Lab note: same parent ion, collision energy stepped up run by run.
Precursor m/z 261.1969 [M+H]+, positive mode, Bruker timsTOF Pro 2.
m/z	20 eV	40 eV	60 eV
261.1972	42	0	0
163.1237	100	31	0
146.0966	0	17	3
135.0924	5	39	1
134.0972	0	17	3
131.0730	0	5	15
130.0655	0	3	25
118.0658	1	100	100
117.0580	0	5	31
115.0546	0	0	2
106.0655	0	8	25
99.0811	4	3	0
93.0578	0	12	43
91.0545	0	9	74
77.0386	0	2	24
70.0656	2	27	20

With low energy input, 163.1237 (C10H15N2+) is the prominent product ion; with high energy input, 118.0658 (C8H8N+) is.
{"fragments": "163.1237 C10H15N2+, 146.0966 C10H12N+, 135.0924 C8H11N2+, 134.0972 C9H12N+, 131.0730 C9H9N+, 130.0655 C9H8N+, 118.0658 C8H8N+, 117.0580 C8H7N+", "formula": "C16H24N2O", "smiles": "CC(C)(C)CC(=O)N1CCC(Nc2ccccc2)C1"}
